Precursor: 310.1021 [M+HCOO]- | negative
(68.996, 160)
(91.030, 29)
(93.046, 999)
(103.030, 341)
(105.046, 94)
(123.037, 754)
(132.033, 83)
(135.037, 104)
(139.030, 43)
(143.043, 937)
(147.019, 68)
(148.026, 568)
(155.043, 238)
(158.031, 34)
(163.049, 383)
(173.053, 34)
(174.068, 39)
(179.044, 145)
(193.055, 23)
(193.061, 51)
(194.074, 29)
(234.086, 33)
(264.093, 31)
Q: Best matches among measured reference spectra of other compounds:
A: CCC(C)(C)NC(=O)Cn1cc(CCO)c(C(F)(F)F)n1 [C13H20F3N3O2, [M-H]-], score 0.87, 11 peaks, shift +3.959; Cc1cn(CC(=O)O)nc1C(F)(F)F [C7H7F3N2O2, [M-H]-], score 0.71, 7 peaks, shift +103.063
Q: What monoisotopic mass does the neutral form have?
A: 265.1038
Q: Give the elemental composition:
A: C10H14F3N3O2
Q: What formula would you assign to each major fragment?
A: 163.049 C6H6F3N2-; 148.026 C5H3F3N2-; 143.043 C6H5F2N2-; 103.030 C6H3N2-; 93.046 C5H5N2-
Q: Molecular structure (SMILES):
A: CCNC(=O)Cn1cc(CCO)c(C(F)(F)F)n1
Q: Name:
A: N-ethyl-2-[4-(2-hydroxyethyl)-3-(trifluoromethyl)-1H-pyrazol-1-yl]acetamide
Q: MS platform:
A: Bruker timsTOF Pro 2
Q: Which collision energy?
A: 40 eV
Q: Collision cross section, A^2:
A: 161.3
